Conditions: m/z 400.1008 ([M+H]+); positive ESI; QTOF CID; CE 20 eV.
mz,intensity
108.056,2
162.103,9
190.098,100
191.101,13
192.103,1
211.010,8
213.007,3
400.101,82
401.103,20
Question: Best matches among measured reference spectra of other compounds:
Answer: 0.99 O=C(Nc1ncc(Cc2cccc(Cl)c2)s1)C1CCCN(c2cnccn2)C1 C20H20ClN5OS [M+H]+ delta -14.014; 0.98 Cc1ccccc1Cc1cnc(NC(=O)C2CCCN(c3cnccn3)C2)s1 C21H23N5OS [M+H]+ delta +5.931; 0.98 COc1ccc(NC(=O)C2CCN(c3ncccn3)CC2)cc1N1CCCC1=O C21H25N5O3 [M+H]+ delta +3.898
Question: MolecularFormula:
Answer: C19H18ClN5OS
Question: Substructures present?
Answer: amide, benzene ring, piperidine, thiazole, aryl chloride
Question: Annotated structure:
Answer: O=C(Nc1nc(-c2ccccc2Cl)cs1)C1CCN(c2cnccn2)CC1
